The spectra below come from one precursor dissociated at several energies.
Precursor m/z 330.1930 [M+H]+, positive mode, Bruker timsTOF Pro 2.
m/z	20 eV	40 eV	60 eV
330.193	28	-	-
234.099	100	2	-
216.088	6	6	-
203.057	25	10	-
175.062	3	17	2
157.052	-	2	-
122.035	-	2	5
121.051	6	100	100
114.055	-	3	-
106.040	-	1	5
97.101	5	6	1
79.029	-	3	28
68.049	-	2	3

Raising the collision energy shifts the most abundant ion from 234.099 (C10H12N5O2+) to 121.051 (C5H5N4+).
1. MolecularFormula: C17H23N5O2
2. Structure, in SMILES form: CC1CCCCC1N(C)C(=O)CCc1nc(-c2ncccn2)no1
